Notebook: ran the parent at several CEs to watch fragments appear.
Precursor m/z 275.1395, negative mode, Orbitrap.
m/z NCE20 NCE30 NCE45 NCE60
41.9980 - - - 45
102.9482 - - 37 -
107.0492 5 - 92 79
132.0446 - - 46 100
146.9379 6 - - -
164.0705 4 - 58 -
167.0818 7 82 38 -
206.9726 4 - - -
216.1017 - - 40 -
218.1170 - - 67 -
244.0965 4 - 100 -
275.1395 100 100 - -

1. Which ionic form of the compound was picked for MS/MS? [M-H]-
2. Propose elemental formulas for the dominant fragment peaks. 244.0965 C14H14NO3-, 218.1170 C13H16NO2-, 216.1017 C13H14NO2-, 167.0818 C8H11N2O2-, 164.0705 C9H10NO2-, 107.0492 C7H7O-, 41.9980 CNO-
3. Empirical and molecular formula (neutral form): C15H20N2O3
4. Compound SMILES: CNC(=O)C1CCCCN1C(=O)c1ccc(C)c(O)c1
